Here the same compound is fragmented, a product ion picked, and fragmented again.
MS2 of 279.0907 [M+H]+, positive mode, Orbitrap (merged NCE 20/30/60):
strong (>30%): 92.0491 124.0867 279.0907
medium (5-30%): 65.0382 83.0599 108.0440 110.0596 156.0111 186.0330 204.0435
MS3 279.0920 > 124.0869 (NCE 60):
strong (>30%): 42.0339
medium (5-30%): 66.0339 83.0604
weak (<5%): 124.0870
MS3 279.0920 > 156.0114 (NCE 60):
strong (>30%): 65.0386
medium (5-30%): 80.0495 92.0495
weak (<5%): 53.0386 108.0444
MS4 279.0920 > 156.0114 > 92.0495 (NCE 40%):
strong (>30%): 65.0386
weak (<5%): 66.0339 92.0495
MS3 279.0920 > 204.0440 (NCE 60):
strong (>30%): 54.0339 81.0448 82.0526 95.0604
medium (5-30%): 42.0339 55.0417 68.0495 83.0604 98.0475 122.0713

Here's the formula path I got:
C12H15N4O2S+ -(C6H5NO2S)-> C6H10N3+
C12H15N4O2S+ -(C6H9N3)-> C6H6NO2S+ -(O2S)-> C6H6N+
Formula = C12H14N4O2S
Smiles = Cc1cc(NS(=O)(=O)c2ccc(N)cc2)nc(C)n1
Name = Sulfisomidine
